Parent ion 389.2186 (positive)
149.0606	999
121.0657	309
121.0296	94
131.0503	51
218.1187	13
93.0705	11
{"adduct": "[M+H]+", "neutral_mass": "388.2111", "candidate_formulas": "C20H28N4O4 (+0.7 ppm), C18H27F3N4O2 (+7.0 ppm), C16H32N6OS2 (+8.8 ppm); 67 CHNOPSFCl formulas within 10 ppm", "formula": "C20H28N4O4", "name": "2-{4-[1-(2-ethoxybenzoyl)pyrrolidine-2-carbonyl]piperazin-1-yl}acetamide", "smiles": "CCOc1ccccc1C(=O)N1CCCC1C(=O)N1CCN(CC(N)=O)CC1", "instrument": "Bruker timsTOF Pro 2", "collision_energy": "40 eV", "ccs": "189.4"}
